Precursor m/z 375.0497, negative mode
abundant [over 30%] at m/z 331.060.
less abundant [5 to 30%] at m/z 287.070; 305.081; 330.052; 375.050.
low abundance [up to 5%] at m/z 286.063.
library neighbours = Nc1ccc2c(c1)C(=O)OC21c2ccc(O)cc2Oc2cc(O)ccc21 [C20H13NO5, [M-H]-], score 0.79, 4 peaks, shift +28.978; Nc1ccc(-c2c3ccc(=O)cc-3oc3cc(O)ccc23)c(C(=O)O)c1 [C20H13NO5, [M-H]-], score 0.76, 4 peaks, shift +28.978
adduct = [M-H]-
neutral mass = 376.0583
formula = C21H12O7
fragments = 331.060 C20H11O5-; 330.052 C20H10O5-; 287.070 C19H11O3-
name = 6-Carboxyfluorescein
smiles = c1cc2c(cc1O)Oc1cc(O)ccc1C21OC(=O)c2ccc(C(=O)O)cc21
instrument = Orbitrap ID-X
collision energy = NCE 20
